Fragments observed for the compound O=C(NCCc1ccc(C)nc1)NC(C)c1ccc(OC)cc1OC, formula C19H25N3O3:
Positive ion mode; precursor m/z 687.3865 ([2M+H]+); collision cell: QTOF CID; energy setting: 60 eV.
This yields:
165.0915 100
163.0870 52
206.1305 11
180.1124 2
CCS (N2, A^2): 252.6
